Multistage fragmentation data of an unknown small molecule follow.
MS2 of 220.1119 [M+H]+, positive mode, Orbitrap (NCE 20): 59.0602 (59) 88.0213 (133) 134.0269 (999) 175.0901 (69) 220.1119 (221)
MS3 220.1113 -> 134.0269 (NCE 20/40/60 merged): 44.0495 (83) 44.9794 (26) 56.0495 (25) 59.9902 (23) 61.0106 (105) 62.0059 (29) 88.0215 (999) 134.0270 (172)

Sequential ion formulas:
C8H18N3O2S+ -(C4H10N2)-> C4H8NO2S+
What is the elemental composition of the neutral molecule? C8H17N3O2S
Which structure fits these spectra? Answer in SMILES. CC(N)=NCCSCCC(N)C(=O)O
